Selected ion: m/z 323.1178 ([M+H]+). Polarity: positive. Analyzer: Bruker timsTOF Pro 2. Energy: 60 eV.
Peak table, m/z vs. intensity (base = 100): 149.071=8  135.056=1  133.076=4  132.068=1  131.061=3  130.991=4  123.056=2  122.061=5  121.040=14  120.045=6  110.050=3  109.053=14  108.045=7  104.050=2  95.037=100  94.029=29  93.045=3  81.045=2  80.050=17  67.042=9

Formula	C14H18N4O3S
Smiles	CC1CN(S(=O)(=O)c2cnn(C(C)C)c2)c2cccnc2O1
Name	4-({3-methyl-1H,2H,3H-pyrido[2,3-b][1,4]oxazin-1-yl}sulfonyl)-1-(propan-2-yl)-1H-pyrazole
